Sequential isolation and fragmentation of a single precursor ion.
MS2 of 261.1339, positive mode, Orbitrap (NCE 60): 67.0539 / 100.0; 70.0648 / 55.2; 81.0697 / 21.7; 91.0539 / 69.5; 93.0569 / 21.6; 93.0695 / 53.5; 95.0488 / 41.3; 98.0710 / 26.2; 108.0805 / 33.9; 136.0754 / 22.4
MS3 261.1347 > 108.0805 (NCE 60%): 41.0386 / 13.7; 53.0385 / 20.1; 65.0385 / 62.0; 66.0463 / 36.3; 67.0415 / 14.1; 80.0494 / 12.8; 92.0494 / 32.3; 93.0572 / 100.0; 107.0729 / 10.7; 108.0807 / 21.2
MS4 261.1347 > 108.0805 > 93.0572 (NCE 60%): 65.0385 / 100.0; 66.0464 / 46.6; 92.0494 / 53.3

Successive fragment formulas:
C13H17N4O2+ -(C6H7N3O2)-> C7H10N+ -(CH3)-> C6H7N+
{"adduct": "[M+H]+", "formula": "C13H16N4O2", "smiles": "N(C(=O)c1cc(C(C)C)[nH]c(=O)c1)c1ccnn1C"}
